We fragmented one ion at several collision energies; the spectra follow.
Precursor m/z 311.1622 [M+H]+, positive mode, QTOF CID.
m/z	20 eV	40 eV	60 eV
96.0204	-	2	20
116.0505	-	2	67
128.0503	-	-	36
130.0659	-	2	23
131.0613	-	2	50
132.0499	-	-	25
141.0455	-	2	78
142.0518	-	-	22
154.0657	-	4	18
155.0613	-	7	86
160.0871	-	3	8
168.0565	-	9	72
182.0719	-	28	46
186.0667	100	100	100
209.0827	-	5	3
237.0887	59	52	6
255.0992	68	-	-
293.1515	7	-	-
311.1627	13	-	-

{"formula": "C16H18N6O", "smiles": "CC(C)(C)n1cnc(C(=O)Nc2ccccc2-c2cc[nH]n2)n1"}
